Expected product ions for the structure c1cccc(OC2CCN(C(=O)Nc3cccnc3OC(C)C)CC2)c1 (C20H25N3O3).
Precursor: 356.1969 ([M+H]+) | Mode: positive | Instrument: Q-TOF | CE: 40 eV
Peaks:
strong (>30%): 137.0352 [C6H5N2O2+]
medium (5-30%): 84.0817 [C5H10N+] 107.0501 [C7H7O+] 110.0608 [C6H8NO+] 119.0248 [C6H3N2O+] 133.0658 [C9H9O+] 176.0716 [C10H10NO2+] 178.1236 [C11H16NO+] 204.1027 [C12H14NO2+]
weak (<5%): 109.0405 [C5H5N2O+]
CCS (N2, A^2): 195.4
